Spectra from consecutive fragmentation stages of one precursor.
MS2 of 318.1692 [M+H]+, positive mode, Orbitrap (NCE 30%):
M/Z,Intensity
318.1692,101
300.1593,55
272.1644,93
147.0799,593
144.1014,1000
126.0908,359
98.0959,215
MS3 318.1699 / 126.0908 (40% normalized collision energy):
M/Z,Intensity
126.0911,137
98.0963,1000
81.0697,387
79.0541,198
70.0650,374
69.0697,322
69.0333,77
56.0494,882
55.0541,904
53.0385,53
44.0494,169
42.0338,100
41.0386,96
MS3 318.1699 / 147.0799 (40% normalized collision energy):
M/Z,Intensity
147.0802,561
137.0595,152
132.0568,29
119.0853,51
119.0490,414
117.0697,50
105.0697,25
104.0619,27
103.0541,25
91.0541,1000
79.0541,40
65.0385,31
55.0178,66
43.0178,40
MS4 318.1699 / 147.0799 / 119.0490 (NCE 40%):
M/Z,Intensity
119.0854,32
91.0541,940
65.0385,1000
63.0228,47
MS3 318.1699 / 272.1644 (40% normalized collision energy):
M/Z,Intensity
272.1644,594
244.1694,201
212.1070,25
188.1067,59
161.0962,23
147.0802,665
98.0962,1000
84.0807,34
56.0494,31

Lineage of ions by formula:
C18H24NO4+, minus C11H12O3 gives C7H12NO+
C18H24NO4+, minus C8H13NO3 gives C10H11O+, minus C2H4 gives C8H7O+
C18H24NO4+, minus CH2O2 gives C17H22NO2+
Top-ranked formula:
C18H23NO4
Deduced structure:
CC1CC(C(=O)O)CN(C(=O)Cc2ccc3c(c2)CCCO3)C1
